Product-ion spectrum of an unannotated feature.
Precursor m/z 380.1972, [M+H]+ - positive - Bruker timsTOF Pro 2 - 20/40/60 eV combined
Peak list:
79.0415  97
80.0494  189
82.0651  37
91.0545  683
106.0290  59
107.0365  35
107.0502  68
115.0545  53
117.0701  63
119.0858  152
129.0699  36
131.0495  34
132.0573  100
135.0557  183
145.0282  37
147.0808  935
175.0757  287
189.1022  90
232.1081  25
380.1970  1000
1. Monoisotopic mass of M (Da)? 379.1896
2. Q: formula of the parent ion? C22H26N3O3+
3. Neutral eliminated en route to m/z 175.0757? C11H15N3O
4. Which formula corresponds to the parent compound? C22H25N3O3
5. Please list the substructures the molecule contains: amide, methoxy, benzene ring, pyridine, piperidine
6. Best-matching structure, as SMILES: C1CC(NC(=O)C2(c3ccccc3OC)CC2)CCN1C(=O)c1ccncc1
